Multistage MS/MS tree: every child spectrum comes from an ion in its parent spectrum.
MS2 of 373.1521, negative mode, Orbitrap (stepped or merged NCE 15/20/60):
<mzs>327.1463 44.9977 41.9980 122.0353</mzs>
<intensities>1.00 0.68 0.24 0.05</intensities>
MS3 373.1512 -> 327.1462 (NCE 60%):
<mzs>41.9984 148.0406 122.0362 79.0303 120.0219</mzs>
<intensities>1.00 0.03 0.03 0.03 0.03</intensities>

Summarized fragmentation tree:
C18H21N4O5- -(CH2O2)-> C17H19N4O3-
Q: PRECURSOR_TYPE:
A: [M+HCOO]-
Q: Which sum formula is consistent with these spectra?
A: C17H20N4O3
Q: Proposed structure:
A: CC(C)Oc1ccc(C(=O)NCCNC(=O)c2cnccn2)cc1
